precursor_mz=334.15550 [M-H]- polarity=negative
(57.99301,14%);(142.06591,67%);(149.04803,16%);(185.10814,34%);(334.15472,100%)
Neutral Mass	335.1634
Formula	C20H21N3O2
Fragments	185.10814 C12H13N2-; 149.04803 C8H7NO2-; 142.06591 C10H8N-; 57.99301 CNO2-
Class	N-alkylindoles
Smiles	CN1CCc2c(c3ccccc3n2Cc2ccc(C(=O)NO)cc2)C1
Name	Tubastatin A
Instrument	Orbitrap ID-X
Collision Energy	merged NCE 20/45/60
